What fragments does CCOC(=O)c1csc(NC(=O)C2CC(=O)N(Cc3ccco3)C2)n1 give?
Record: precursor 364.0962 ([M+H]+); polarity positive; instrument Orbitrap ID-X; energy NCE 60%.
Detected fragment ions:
mz,intensity,formula
81.0331,100,C5H5O+
53.0383,14,C4H5+
239.0117,12,C9H7N2O4S+
193.0062,7,C8H5N2O2S+
199.0169,5,C7H7N2O3S+
268.0383,3,C10H10N3O4S+
181.0064,3,C7H5N2O2S+
145.0062,3,C4H5N2O2S+
